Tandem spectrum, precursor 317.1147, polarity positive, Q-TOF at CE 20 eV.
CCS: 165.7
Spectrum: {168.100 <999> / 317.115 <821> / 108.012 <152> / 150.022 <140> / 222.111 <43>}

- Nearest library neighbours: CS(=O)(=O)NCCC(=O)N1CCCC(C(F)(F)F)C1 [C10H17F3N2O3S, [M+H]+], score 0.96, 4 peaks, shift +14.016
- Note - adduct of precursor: [M+H]+
- Neutral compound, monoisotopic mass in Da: 316.1068
- Neutral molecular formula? C11H19F3N2O3S
- Molecular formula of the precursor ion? C11H20F3N2O3S+
- Give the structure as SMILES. CC1C(C(F)(F)F)CCCN1C(=O)CCNS(C)(=O)=O
